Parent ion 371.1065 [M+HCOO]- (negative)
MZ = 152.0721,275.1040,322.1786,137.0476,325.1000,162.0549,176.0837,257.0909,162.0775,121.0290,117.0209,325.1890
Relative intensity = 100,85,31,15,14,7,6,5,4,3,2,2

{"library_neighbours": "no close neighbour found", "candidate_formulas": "C15H16F2N2O4 (+1.5 ppm), C13H13F3N6O (-6.1 ppm), C14H18N2O7 (-9.5 ppm); 64 CHNOPSFCl formulas within 10 ppm", "formula": "C15H16F2N2O4", "precursor_ion": "C16H17F2N2O6-", "smiles": "COc1ccc(CNC(=O)NCc2ccco2)c(OC(F)F)c1", "name": "1-{[2-(difluoromethoxy)-4-methoxyphenyl]methyl}-3-[(furan-2-yl)methyl]urea", "instrument": "Bruker timsTOF Pro 2", "collision_energy": "20/40/60 eV combined", "ccs": "182.8"}
